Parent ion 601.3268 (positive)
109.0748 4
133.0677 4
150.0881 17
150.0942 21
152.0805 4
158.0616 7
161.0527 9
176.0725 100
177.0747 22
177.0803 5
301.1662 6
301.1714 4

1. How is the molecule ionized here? [2M+H]+
2. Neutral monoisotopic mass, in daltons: 300.1586
3. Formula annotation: C16H20N4O2
4. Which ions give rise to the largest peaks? 301.1662 C16H21N4O2+; 176.0725 C10H10NO2+; 158.0616 C10H8NO+
5. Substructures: phenol, urea, benzene ring, pyrazole
6. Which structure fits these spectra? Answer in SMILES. Cn1cc(CCNC(=O)N2CCc3ccc(O)cc3C2)cn1
7. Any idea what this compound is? 7-hydroxy-N-[2-(1-methyl-1H-pyrazol-4-yl)ethyl]-1,2,3,4-tetrahydroisoquinoline-2-carboxamide
8. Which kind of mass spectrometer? Bruker timsTOF Pro 2
9. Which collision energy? 60 eV
10. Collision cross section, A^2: 225.2
